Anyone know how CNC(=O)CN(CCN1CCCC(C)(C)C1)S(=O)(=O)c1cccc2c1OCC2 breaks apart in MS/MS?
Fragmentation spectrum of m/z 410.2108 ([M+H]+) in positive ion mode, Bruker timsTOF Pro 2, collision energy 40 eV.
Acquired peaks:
97.1012:3 112.1122:4 113.0712:19 126.1281:61 140.1439:100 169.1704:2 183.0115:3 226.1917:8 297.0901:10 351.1728:4 410.2108:25
Ion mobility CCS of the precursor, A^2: 194.3
